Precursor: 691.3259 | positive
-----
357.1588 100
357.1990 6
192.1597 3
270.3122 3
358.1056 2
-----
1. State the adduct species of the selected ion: [2M+Na]+
2. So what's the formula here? C21H22N2O2
3. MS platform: Bruker timsTOF Pro 2
4. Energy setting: 60 eV
5. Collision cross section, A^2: 292.4
